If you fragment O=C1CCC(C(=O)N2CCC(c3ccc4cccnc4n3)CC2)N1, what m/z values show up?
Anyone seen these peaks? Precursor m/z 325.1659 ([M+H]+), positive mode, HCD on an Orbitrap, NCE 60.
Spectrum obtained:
214.1341|65,
212.1186|15,
197.1074|100,
195.0920|4,
183.0917|5,
171.0918|3,
169.0761|6,
168.0681|2,
133.0758|7,
132.0680|45,
131.0603|10,
84.0442|100,
56.0493|8,
41.0385|2
